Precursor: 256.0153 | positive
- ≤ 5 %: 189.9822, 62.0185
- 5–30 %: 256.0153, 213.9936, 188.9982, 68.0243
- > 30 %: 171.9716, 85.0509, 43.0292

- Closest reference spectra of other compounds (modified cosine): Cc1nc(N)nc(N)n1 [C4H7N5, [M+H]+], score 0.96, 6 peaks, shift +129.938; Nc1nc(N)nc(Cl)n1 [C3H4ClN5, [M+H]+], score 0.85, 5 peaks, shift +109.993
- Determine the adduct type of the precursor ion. [M+H]+
- Formula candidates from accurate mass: C9H7Cl2N5 (+0.7 ppm), C10H4F3N3S (+0.9 ppm), C14H6ClNO2 (-2.7 ppm), C7H3ClFN7O (+3.4 ppm), C9H3F2N3O4 (-4.5 ppm); 12 CHNOPSFCl formulas within 5 ppm
- Best-fit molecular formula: C9H7Cl2N5
- Precursor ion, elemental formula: C9H8Cl2N5+
- What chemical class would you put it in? Halobenzenes
- Detected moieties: benzene ring, aryl chloride
- Please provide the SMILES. Nc1nc(N)nc(-c2cc(Cl)ccc2Cl)n1
- Compound: Irsogladine
- Instrument: Orbitrap ID-X
- Which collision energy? 45% (normalized)
